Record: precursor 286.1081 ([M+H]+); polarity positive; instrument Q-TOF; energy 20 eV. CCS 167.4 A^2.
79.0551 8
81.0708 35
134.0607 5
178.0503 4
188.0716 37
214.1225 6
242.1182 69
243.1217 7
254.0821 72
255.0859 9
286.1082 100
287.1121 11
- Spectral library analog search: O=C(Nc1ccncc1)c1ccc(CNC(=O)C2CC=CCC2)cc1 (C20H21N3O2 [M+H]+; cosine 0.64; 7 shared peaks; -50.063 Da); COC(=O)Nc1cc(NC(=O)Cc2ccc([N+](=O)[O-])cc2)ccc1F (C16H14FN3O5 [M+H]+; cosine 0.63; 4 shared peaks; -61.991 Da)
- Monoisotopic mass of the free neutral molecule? 285.1001
- MolecularFormula: C16H15NO4
- Assigned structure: COC(=O)c1ccc(N2C(=O)C3CC=CCC3C2=O)cc1
